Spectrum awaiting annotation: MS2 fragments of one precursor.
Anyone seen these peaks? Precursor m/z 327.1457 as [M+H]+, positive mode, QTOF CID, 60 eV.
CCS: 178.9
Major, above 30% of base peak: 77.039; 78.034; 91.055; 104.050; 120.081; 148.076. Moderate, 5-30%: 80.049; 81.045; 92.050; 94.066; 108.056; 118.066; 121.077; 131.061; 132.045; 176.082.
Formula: C17H18N4O3
Smiles: O=C(O)Cc1ccccc1NC(=O)c1ccc(N2CCCC2)nn1
